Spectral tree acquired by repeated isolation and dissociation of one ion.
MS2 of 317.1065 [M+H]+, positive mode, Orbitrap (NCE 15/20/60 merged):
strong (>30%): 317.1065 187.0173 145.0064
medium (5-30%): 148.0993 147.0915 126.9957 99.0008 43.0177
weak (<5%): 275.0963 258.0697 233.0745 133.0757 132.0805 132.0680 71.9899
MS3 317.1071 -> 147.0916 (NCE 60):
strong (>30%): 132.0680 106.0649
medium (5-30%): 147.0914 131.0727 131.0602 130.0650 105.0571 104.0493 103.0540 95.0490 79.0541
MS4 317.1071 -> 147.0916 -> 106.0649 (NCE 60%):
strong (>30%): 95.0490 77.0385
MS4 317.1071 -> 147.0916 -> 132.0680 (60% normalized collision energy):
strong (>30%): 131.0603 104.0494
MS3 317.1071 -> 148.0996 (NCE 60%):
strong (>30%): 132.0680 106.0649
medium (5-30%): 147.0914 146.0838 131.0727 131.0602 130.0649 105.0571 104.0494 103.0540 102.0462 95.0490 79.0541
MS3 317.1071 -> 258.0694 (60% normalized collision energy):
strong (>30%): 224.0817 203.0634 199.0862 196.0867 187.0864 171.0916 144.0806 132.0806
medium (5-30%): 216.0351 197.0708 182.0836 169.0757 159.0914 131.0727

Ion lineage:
C15H17N4O2S+ -(C6H6N2O2S)-> C9H11N2+ -(C2H3N)-> C7H8N+
C15H17N4O2S+ -(C6H6N2O2S)-> C9H11N2+ -(CH3)-> C8H8N2+
C15H17N4O2S+ -(C6H5N2O2S)-> C9H12N2+
C15H17N4O2S+ -(C2H5NO)-> C13H12N3OS+
{"formula": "C15H16N4O2S", "smiles": "CC(=O)Nc1nc(C(=O)Nc2ccc3c(c2)N(C)CC3)cs1"}
